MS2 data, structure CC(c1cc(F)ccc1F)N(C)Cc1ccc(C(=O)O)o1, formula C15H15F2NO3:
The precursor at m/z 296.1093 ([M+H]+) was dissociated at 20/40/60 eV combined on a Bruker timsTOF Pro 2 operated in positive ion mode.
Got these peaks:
```
125.0243;100 C6H5O3+
141.0521;65 C8H7F2+
101.0396;33
121.0457;25
156.0664;20 C7H10NO3+
79.0190;11
97.0293;10
75.0241;5
296.1106;3 C15H16F2NO3+
95.0301;2
```
CCS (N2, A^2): 163.7
